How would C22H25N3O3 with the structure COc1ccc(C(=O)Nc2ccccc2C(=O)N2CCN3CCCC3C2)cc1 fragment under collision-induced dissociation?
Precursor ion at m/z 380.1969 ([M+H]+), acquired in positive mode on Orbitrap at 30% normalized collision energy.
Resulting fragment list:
strong (>30%): 127.1226 [C7H15N2+] 254.0812 [C15H12NO3+]
medium (5-30%): 135.0438 [C8H7O2+]
weak (<5%): 146.0234 [C8H4NO2+]
